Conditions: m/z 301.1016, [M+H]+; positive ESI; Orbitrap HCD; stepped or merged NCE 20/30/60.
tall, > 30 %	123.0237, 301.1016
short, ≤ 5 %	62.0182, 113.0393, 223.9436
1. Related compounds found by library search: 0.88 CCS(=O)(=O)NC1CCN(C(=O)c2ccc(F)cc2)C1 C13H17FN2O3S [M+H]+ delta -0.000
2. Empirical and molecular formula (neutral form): C13H17FN2O3S
3. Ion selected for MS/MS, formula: C13H18FN2O3S+
4. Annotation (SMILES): CS(=O)(=O)N1CCCN(C(=O)c2ccccc2F)CC1
